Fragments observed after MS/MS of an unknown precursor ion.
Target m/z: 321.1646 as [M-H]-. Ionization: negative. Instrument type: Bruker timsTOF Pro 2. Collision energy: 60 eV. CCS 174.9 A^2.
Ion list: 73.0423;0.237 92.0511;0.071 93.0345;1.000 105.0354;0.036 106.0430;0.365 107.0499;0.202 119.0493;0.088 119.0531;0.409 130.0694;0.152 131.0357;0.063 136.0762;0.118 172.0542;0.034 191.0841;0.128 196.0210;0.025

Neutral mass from [M-H]-: 321.1646 + 1.0073 = 322.1719 Da.
We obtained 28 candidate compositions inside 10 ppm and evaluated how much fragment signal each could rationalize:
C17H26N2O2S +1.2 ppm, 91%
C14H27FN2O3S -2.4 ppm, 85%
C10H23FN8OS +6.0 ppm, 89%
Record: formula C17H26N2O2S; mass accuracy +1.2 ppm; RDBE 6; chosen by fragment support.
Formulas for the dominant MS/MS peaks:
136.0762 C8H10NO-, loss of C9H15NOS
130.0694 C6H12NS-, loss of C11H13NO2
119.0493 C8H7O-, loss of C9H18N2OS
107.0499 C7H7O-, loss of C10H18N2OS
106.0430 C7H6O-, loss of C10H19N2OS
93.0345 C6H5O-, loss of C11H20N2OS
73.0423 C2H5N2O-, loss of C15H20OS
So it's CCSC1CCC(N(C)C(=O)NCCc2ccc(O)cc2)C1, which fits C17H26N2O2S.
